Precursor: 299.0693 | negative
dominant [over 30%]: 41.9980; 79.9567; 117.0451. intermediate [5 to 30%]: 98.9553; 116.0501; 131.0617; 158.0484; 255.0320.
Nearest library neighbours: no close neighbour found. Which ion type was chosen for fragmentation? [M-H]-. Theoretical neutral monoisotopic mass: 300.0778. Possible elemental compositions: C10H13ClF4N4 (+0.3 ppm), C14H17ClO5 (+0.4 ppm), C15H21ClS2 (-2.5 ppm), C8H9F5N6O (+2.6 ppm), C15H13ClN4O (-4.0 ppm); 29 CHNOPSFCl formulas within 5 ppm. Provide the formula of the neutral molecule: C15H13ClN4O. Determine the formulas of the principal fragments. 117.0451 C7H5N2-; 116.0501 C8H6N-; 41.9980 CNO-. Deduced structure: Cn1nnc2cc(CNC(=O)c3cccc(Cl)c3)ccc21. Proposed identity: 3-CHLORO-N-[(1-METHYL-1H-1,2,3-BENZOTRIAZOL-5-YL)METHYL]BENZAMIDE. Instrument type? Orbitrap ID-X. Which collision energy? 60% (normalized).
